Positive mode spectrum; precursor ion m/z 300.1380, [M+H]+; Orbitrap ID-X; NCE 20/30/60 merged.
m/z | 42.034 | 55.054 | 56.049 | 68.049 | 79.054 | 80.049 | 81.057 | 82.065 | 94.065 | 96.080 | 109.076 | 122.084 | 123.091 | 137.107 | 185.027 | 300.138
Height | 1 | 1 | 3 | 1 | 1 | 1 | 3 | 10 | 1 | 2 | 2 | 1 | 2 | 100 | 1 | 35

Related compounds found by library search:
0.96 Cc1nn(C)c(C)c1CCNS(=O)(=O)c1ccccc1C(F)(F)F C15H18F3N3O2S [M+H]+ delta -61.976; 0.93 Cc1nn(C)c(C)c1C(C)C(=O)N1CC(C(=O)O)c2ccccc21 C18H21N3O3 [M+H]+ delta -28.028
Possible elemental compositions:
C21H17NO (-1.0 ppm), C13H21N3O3S (+1.2 ppm), C8H22ClN7OS (+4.1 ppm), C10H19F2N3O5 (+4.8 ppm); 17 CHNOPSFCl formulas within 5 ppm
Which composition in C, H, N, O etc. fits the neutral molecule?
C13H21N3O3S
What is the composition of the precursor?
C13H22N3O3S+
Structure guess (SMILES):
n1(C)nc(C)c(C(C)C(=O)N2CCS(=O)(=O)CC2)c1C
